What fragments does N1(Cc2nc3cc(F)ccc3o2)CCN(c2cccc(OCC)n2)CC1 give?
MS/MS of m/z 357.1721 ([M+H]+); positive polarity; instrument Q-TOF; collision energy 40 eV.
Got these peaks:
82.0659 <11> "C5H8N+"
111.0557 <10>
135.0561 <7>
137.0713 <100> "C7H9N2O+"
139.0870 <15> "C7H11N2O+"
163.0868 <61> "C9H11N2O+"
165.1027 <54> "C9H13N2O+"
177.1030 <8>
191.1181 <38> "C11H15N2O+"
192.1144 <12>
205.1212 <9>
220.1447 <38> "C12H18N3O+"
